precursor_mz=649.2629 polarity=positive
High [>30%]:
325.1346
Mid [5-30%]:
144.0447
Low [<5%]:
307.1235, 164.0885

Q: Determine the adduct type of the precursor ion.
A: [2M+H]+
Q: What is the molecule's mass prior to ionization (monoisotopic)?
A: 324.1274
Q: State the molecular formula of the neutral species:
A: C19H17FN2O2
Q: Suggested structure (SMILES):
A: N#CCc1cccc(C(=O)N2CC(O)CC2c2cccc(F)c2)c1
Q: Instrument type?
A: Bruker timsTOF Pro 2
Q: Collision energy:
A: stepped 20/40/60 eV
Q: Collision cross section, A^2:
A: 238.6
